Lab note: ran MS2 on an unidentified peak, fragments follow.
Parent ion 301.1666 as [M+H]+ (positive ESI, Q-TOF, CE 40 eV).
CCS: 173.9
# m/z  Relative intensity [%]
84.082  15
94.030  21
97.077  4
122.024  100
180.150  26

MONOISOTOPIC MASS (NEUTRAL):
300.1586
Precursor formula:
C16H21N4O2+
Q: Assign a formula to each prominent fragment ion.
180.150 C10H18N3+; 122.024 C6H4NO2+; 97.077 C5H9N2+; 94.030 C5H4NO+; 84.082 C5H10N+
Give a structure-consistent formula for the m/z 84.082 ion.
C5H10N+
What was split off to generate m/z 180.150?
C6H3NO2
Class-specific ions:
84.082 = tetrahydropyridinium (piperidine type)
Deduce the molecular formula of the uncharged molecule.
C16H20N4O2
DBE:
9
functional_groups:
amide; pyridine; piperidine; pyrazole
Known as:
3-[4-(1-ethyl-1H-pyrazol-4-yl)piperidine-1-carbonyl]pyridin-2-ol
Translate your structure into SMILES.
CCn1cc(C2CCN(C(=O)c3cccnc3O)CC2)cn1
